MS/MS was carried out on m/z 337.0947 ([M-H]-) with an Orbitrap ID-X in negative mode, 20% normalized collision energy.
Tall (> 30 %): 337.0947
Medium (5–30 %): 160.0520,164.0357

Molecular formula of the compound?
C17H14N4O4
Which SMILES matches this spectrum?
O=C(c1ccc2c(c1)OCO2)N1CCc2nc3cc[nH]n3c(=O)c2C1
